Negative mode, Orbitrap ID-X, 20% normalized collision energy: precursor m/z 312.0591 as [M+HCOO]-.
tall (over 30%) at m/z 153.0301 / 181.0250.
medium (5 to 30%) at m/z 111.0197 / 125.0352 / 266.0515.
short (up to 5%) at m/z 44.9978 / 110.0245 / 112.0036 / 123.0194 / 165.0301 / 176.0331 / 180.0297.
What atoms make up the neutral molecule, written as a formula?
C9H9N5O5
Assigned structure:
[N-]=[N+]=NC1(CO)OC2C(Oc3nc(=O)ccn32)C1O
